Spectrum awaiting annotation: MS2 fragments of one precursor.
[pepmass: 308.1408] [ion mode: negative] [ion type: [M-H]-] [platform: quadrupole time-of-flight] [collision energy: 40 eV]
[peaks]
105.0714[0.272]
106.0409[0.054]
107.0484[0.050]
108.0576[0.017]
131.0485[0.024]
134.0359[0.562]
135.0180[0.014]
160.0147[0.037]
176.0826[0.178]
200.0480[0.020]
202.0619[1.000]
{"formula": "C18H19N3O2", "smiles": "Cc1ccccc1CC(=O)Nc1ccc(NC(=O)C2CC2)nc1"}
